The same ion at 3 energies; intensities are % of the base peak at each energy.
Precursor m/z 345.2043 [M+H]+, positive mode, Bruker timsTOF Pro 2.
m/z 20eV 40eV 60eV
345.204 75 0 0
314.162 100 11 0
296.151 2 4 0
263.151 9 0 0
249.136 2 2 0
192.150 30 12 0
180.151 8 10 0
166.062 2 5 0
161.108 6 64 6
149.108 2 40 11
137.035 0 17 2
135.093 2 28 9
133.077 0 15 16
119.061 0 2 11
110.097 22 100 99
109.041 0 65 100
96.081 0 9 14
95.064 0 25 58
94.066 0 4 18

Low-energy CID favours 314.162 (C16H20N5O2+), whereas high-energy CID favours 109.041 (C5H5N2O+).
FRAGMENTS	314.162 C16H20N5O2+; 192.150 C11H18N3+; 180.151 C10H18N3+; 161.108 C10H13N2+; 149.108 C9H13N2+; 137.035 C6H5N2O2+; 135.093 C8H11N2+; 133.077 C8H9N2+
FORMULA	C17H24N6O2
SMILES	COc1cncc(C(=O)NCC2CCCN(C)C2c2ccnn2C)n1
